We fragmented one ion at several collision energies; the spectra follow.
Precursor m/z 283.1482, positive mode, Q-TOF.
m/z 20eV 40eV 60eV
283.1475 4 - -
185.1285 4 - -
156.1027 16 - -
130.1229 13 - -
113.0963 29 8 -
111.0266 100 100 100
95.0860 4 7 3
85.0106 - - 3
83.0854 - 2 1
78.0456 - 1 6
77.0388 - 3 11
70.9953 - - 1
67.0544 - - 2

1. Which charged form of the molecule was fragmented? [M+H]+
2. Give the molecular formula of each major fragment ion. 156.1027 C8H14NO2+, 130.1229 C7H16NO+, 113.0963 C7H13O+, 111.0266 C6H7S+, 77.0388 C6H5+
3. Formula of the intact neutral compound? C14H22N2O2S
4. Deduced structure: Cc1ccsc1CNC(=O)NC(C)C1CCOCC1
